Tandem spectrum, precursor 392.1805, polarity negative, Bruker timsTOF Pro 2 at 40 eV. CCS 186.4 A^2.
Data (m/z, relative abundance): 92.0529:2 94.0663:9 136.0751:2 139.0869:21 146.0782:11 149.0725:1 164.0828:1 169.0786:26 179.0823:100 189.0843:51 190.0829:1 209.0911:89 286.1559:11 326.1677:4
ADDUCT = [M+HCOO]-
FORMULA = C16H24F3N3O2
SMILES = O=C1CC2(NC(=O)NC(C3CCCC3)C(F)(F)F)CCCCC2N1
